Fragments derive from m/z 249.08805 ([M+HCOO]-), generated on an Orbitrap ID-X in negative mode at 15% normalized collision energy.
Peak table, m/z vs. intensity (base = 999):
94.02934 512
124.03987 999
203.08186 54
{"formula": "C11H12N2O2", "class": "Organoheterocyclic compounds > Indoles and derivatives > Indolyl carboxylic acids and derivatives", "name": "D-Tryptophan", "smiles": "O=C(O)C(N)Cc1c[nH]c2ccccc12", "reported_from": "Atractylodes lancea, Solanum lycopersicum, Caenorhabditis elegans, among others"}
